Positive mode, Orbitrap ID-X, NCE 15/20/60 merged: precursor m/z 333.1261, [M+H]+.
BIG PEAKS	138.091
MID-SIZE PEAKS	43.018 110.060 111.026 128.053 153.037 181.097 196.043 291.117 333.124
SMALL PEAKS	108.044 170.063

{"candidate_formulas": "C10H14F6N6 (+1.2 ppm), C17H20N2O3S (-1.9 ppm), C17H17FN2O4 (+4.8 ppm); 39 CHNOPSFCl formulas within 5 ppm", "formula": "C17H20N2O3S", "fragments": "291.117 C15H19N2O2S+; 153.037 C8H9OS+; 138.091 C8H12NO+; 110.060 C6H8NO+; 43.018 C2H3O+", "smiles": "c1cc(CCNC(=O)Nc2ccc(OCC)cc2)sc1C(C)=O"}
